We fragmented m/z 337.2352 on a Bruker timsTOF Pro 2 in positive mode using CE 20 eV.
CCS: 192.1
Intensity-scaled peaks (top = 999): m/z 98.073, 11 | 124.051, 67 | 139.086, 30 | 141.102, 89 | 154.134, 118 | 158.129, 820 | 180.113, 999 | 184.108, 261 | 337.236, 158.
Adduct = [M+H]+
Formula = C16H28N6O2
Groups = amide, tertiary amine, urea, piperidine, pyrazole
Smiles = Cn1nc(C(C)(C)C)cc1NC(=O)NC1CCN(CC(N)=O)CC1
